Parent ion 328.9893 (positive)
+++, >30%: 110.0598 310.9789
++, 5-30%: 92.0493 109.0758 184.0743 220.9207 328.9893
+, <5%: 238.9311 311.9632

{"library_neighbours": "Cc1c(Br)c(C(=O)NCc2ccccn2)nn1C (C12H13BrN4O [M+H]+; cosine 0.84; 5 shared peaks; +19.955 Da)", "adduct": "[M+H]+", "formula": "C10H9IN4O", "fragments": "310.9789 C10H8IN4+; 220.9207 C4H2IN2O+; 109.0758 C6H9N2+", "smiles": "O=C(NCc1ccccn1)c1[nH]ncc1I", "name": "4-iodo-N-(2-pyridinylmethyl)-1H-pyrazole-3-carboxamide", "instrument": "Orbitrap ID-X", "collision_energy": "NCE 30%"}
